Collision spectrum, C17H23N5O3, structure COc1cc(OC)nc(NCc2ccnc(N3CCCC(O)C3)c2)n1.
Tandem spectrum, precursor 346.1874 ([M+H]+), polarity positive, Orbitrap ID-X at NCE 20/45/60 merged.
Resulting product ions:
	92.0491 (5) (C6H6N+)
	133.0757 (11) (C8H9N2+)
	144.0678 (7) (C9H8N2+)
	145.0757 (34) (C9H9N2+)
	146.0835 (9) (C9H10N2+)
	173.1072 (30) (C11H13N2+)
	174.1150 (9) (C11H14N2+)
	191.1177 (4) (C11H15N2O+)
	274.1298 (6) (C13H16N5O2+)
	300.1454 (26) (C15H18N5O2+)
	328.1764 (22) (C17H22N5O2+)
	346.1870 (100) (C17H24N5O3+)
